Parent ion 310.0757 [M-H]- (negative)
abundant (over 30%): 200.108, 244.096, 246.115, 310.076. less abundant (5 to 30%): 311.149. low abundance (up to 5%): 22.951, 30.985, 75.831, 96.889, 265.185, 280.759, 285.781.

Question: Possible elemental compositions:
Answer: C14H17NO5S (+0.7 ppm), C16H14N3O2P (+2.0 ppm), C18H9N5O (+7.3 ppm), C10H8F3N9 (-8.0 ppm), C10H19ClN3O4P (+9.0 ppm); 53 CHNOPSFCl formulas within 10 ppm
Question: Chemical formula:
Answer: C14H17NO5S
Question: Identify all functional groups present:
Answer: carboxylic acid; amide; sulfone; benzene ring
Question: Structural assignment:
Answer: O=C(O)c1cccc(CCNC(=O)C2CCS(=O)(=O)C2)c1
Question: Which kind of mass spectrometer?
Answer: Bruker timsTOF Pro 2
Question: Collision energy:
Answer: 20 eV
Question: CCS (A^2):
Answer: 187.3
